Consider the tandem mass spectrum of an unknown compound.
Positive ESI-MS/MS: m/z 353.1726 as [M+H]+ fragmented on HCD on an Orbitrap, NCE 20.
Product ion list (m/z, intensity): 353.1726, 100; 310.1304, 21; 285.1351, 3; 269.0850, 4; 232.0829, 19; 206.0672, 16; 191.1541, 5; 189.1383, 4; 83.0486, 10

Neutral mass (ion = [M+H]+): 353.1726 - 1.0073 = 352.1653 Da.
Accurate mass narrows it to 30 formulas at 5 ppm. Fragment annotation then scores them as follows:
C10H22ClFN10O +0.7 ppm, 95%
C18H20N6O2 +1.6 ppm, 95%
C18H28N2OS2 +2.9 ppm, 95%
Coverage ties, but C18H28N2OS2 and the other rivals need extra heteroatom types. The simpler C18H20N6O2 is right (+1.6 ppm; RDBE 12).
Fragments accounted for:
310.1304 C16H16N5O2+, loss of C2H5N
232.0829 C10H10N5O2+, loss of C8H11N
206.0672 C8H8N5O2+, loss of C10H13N
191.1541 C12H19N2+, loss of C6H2N4O2
83.0486 C5H7O+, loss of C13H14N6O
Substructures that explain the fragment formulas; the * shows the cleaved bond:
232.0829 *CCN(CC*)C(=O)c1[nH]nc2c(=O)[nH]cnc12
191.1541 *N1CCN(c2cccc(C)c2C)CC1
The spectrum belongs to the C18H20N6O2 compound C(=O)(c1[nH]nc2c(=O)[nH]cnc12)N1CCN(c2cccc(C)c2C)CC1.
